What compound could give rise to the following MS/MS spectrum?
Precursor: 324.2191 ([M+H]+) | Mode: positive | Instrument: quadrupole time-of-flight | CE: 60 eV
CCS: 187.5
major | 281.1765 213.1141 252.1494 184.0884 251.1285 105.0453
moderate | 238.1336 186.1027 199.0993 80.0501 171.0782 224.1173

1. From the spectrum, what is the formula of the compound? C19H25N5
2. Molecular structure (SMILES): CCc1cc(N2CCC3(CCC3N)CC2)nc(-c2ccncc2)n1
